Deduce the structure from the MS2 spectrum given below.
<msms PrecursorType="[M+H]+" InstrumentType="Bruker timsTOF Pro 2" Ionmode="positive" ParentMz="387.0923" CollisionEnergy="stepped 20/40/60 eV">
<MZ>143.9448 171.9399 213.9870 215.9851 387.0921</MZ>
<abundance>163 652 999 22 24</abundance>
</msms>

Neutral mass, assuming [M+H]+: 387.0923 - 1.0073 = 386.0850 Da.
The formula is C16H23BrN2O4 (+2.3 ppm, RDBE 6).
Interpreting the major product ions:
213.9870 C8H9BrNO+, loss of C8H15NO3
171.9399 C5H3BrNO+, loss of C11H21NO3
143.9448 C4H3BrN+, loss of C12H21NO4
Substructures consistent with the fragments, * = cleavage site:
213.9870 *C(=O)c1cc(Br)cn1C(C)C
171.9399 *C(=O)c1cc(Br)cn1*
143.9448 *c1cc(Br)cn1*
Top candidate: 3-{1-[4-bromo-1-(propan-2-yl)-1H-pyrrol-2-yl]-N-(oxan-4-yl)formamido}propanoic acid, C16H23BrN2O4, SMILES CC(C)n1cc(Br)cc1C(=O)N(CCC(=O)O)C1CCOCC1
